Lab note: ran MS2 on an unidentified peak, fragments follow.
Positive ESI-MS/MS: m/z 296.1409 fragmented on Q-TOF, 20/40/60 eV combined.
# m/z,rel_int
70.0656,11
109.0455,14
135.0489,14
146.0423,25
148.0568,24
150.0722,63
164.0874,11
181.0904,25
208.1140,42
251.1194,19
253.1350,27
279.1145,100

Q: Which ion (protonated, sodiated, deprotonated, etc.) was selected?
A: [M+H]+
Q: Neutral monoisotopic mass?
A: 295.1332
Q: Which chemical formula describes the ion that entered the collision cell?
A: C14H19FN3O3+
Q: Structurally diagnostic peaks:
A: 109.0455 = fluorobenzyl
Q: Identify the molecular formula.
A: C14H18FN3O3
Q: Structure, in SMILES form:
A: CC(C(=O)NC(N)=O)N1CCOC(c2ccc(F)cc2)C1
